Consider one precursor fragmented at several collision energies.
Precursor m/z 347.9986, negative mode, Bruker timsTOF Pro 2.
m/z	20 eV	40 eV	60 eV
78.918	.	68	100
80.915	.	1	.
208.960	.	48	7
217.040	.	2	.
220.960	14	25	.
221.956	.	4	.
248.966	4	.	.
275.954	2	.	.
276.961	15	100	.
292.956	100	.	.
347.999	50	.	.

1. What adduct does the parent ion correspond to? [M-H]-
2. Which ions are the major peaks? 220.960 C10H6BrO-; 208.960 C9H6BrO-; 78.918 Br-
3. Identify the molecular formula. C14H12BrN3O3
4. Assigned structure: CCc1nonc1NC(=O)c1oc2ccc(Br)cc2c1C
